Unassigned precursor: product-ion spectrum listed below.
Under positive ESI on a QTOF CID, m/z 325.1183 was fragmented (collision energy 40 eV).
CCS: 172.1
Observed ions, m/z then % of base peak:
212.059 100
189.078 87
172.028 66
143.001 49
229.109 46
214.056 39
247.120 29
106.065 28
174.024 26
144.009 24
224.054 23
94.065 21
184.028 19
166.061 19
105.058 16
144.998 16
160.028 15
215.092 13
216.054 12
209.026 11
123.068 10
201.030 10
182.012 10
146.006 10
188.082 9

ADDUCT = [M+H]+
FORMULA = C13H17ClN6O2
GROUPS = methoxy, aniline nitrogen, pyrrolidine, pyrimidine, aryl chloride
SMILES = COc1ncc(Cl)c(N2CC(OC)C(c3cn(C)nn3)C2)n1
